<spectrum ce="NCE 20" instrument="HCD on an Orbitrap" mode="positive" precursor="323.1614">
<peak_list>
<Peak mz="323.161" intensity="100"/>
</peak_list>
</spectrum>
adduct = [M+H]+
formula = C17H18N6O
